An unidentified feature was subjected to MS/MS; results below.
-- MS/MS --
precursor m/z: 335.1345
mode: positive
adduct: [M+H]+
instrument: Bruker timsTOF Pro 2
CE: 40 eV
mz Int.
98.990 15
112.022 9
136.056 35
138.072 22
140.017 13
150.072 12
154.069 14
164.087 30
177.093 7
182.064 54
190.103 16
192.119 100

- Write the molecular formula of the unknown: C16H19FN4OS
- Identify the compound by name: N-[1-(2-fluoro-5-methylphenyl)piperidin-3-yl]-4-methyl-1,2,3-thiadiazole-5-carboxamide
- Best-matching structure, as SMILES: Cc1ccc(F)c(N2CCCC(NC(=O)c3snnc3C)C2)c1
